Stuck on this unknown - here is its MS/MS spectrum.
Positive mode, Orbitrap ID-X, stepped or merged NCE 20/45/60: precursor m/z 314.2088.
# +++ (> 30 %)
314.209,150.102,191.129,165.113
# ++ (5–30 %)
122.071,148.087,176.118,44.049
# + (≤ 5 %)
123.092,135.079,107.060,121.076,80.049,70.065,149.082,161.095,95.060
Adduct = [M+H]+
Formula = C16H23N7
Groups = aniline nitrogen, piperazine, pyrimidine
Smiles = CCc1cc(N2CCN(c3ccc(N(C)C)nn3)CC2)ncn1
